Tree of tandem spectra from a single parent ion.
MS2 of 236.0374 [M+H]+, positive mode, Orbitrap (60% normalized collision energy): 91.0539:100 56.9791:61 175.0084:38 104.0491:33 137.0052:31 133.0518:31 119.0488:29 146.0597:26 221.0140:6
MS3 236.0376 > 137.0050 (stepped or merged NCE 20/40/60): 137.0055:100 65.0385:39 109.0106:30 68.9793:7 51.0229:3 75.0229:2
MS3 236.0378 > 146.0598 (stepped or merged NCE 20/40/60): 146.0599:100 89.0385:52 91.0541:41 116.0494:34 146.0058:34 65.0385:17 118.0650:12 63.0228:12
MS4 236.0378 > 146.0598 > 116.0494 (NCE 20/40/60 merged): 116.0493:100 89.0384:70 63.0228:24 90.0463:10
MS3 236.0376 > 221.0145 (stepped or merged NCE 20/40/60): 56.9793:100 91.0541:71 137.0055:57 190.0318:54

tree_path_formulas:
C11H10NO3S+ -(CH3)-> C10H7NO3S+
Formula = C11H9NO3S
Smiles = COc1ccccc1-c1nc(C(=O)O)cs1
